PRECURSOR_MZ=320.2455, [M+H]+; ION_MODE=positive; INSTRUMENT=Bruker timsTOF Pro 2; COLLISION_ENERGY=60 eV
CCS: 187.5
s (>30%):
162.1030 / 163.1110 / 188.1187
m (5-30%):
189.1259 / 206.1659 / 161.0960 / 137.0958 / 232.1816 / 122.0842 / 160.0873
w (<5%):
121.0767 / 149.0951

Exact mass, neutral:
319.2372
Formula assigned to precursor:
C17H30N5O+
Assigned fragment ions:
206.1659 C12H20N3+, 188.1187 C11H14N3+, 162.1030 C9H12N3+
Fragment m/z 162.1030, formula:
C9H12N3+
How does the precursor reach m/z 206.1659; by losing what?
C5H10N2O
From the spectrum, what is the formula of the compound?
C17H29N5O
What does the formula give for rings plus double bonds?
6
functional_groups:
amide; tertiary amine; aniline nitrogen; piperazine; pyrimidine
Structure, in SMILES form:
CNC(=O)CN1CCN(c2nc(C)c(CC(C)C)c(C)n2)CC1
